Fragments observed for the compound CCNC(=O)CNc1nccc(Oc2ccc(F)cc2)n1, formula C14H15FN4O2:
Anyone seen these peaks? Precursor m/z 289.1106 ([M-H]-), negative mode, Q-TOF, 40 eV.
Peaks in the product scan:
(91.020,0.04), (92.025,0.08) C4H2N3-, (92.031,0.04), (111.026,1.00) C6H4FO-, (136.022,0.07)
